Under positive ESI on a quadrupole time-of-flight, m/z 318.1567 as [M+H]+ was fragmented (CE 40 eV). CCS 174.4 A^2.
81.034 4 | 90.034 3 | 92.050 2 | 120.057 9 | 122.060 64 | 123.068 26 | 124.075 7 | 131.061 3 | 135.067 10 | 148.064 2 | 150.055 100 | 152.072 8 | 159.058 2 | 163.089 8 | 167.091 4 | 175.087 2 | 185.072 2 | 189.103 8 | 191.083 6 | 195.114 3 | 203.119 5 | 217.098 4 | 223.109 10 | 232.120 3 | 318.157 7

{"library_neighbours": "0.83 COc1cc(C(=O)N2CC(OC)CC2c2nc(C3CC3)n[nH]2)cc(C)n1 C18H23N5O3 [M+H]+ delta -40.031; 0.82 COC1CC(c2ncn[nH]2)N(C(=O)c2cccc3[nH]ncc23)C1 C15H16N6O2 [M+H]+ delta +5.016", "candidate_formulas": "C15H19N5O3 (+2.0 ppm), C13H21F2N5S (+2.7 ppm), C11H23F3N3O2P (+4.5 ppm), C14H23NO7 (+6.2 ppm), C10H25F2N5S2 (-7.9 ppm); 31 CHNOPSFCl formulas within 10 ppm", "formula": "C15H19N5O3", "groups": "amide; methoxy; pyridine; pyrrolidine", "smiles": "COc1cc(C(=O)N2CC(OC)CC2c2ncn[nH]2)cc(C)n1"}
